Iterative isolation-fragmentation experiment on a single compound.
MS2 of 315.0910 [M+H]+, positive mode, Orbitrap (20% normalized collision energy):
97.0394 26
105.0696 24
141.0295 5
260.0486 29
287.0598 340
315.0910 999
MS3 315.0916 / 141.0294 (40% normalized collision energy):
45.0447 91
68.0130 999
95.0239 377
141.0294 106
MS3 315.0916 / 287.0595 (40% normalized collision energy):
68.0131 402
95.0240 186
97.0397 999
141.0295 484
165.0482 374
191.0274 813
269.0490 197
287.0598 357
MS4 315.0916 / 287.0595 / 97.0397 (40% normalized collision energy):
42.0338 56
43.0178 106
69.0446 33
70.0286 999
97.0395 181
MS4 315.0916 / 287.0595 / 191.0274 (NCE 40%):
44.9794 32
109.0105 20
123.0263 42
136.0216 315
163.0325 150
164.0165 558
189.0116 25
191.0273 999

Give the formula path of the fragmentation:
C15H15N4O2S+, minus C2H4 gives C13H11N4O2S+, minus C9H6N2OS gives C4H5N2O+
C15H15N4O2S+, minus C2H4 gives C13H11N4O2S+, minus C4H4N2O gives C9H7N2OS+
formula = C15H14N4O2S
smiles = CCOc1cc(C(=O)Nc2nc3c(C)cccc3s2)ncn1
